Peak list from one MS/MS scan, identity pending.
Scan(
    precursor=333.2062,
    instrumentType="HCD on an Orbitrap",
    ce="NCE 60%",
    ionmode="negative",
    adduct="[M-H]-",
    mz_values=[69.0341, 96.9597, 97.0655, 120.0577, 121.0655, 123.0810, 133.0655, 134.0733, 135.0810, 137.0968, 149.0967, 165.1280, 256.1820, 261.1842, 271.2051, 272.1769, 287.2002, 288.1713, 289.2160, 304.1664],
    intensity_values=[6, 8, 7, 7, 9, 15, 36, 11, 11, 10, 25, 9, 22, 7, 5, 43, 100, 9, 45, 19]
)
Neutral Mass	334.2144
Formula	C20H30O4
Class	Organoheterocyclic compounds / Naphthofurans
Smiles	CC12C(O)CCC(C)(C)C1CCC1C(C)C3=CC(=O)OC3(O)CC12
